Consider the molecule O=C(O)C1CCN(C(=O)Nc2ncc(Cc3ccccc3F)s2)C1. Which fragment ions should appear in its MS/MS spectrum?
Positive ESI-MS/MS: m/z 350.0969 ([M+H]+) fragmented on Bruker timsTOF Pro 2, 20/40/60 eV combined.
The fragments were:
69.034	2 <C4H5O+>;
70.065	12 <C4H8N+>;
83.029	2;
85.970	2;
96.045	2 <C5H6NO+>;
98.060	17 <C5H8NO+>;
109.045	39 <C7H6F+>;
116.071	41 <C5H10NO2+>;
124.040	2 <C6H6NO2+>;
142.050	6 <C6H8NO3+>;
165.017	2;
209.055	11 <C10H10FN2S+>;
235.034	100 <C11H8FN2OS+>;
237.031	6 <C10H9N2O3S+>;
350.098	51 <C16H17FN3O3S+>
